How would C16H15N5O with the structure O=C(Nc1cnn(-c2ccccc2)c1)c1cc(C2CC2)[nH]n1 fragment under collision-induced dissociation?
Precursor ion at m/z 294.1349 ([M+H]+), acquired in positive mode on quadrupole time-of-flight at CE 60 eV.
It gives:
Peak m/z & intensity & label \\
67.0291 & 0.027 & C3H3N2+ \\
77.0386 & 1.000 & C6H5+ \\
79.0183 & 0.025 &  \\
79.0542 & 0.039 & C6H7+ \\
80.0496 & 0.075 &  \\
89.0388 & 0.029 &  \\
104.0500 & 0.029 &  \\
106.0657 & 0.100 &  \\
116.0500 & 0.087 &  \\
131.0607 & 0.027 &  \\
135.0558 & 0.446 & C7H7N2O+ \\
CCS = 176.8
